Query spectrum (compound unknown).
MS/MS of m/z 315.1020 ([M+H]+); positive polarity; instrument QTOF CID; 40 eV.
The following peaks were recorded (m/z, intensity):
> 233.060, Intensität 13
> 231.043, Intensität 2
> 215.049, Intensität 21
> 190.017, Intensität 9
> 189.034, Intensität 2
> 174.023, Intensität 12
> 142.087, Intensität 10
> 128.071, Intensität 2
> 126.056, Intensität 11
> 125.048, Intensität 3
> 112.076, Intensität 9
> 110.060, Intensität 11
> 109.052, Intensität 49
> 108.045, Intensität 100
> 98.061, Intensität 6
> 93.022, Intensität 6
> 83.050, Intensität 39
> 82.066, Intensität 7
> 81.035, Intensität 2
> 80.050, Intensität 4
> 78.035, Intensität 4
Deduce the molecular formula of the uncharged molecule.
C13H18N2O5S
SMILES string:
COc1cncc(S(=O)(=O)N2CCOCC23CCOC3)c1
